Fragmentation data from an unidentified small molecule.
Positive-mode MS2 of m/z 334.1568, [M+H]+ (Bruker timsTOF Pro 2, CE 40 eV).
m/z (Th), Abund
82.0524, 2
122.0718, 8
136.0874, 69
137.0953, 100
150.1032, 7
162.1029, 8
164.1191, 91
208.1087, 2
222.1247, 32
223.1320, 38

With [M+H]+ as the ion type, we get M = 334.1568 - 1.0073 = 333.1495.
Mass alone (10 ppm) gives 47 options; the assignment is C17H20FN3O3, error +2.0 ppm, RDBE 9.
Product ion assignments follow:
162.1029 C9H12N3+, loss of C8H9FO3
136.0874 C7H10N3+, loss of C10H11FO3
122.0718 C6H8N3+, loss of C11H13FO3
Candidate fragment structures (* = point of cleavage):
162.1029 *C1CCc2nnc(C(*)C)n2CC1
136.0874 *c1nnc2n1CCC(*)CC2
The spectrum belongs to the C17H20FN3O3 compound C1Cc2nnc(C(C)Oc3ccccc3F)n2CCC1C(=O)OC.
